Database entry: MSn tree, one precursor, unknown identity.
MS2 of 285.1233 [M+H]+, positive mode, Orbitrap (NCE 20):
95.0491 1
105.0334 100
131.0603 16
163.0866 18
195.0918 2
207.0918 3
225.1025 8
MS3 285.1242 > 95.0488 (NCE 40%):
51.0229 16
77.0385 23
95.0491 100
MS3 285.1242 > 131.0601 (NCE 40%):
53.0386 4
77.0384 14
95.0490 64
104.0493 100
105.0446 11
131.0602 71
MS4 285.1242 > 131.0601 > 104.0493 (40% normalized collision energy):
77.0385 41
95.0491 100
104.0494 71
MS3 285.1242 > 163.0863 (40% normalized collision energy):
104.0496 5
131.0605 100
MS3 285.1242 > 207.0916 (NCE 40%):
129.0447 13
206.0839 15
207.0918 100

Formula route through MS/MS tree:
C16H17N2O3+ -(C8H10O3)-> C8H7N2+ -(CHN)-> C7H6N+
C16H17N2O3+ -(C7H6O2)-> C9H11N2O+
C16H17N2O3+ -(C2H6O3)-> C14H11N2+
FORMULA	C16H16N2O3
SMILES	COCC(=O)Nc1ccccc1NC(=O)c1ccccc1
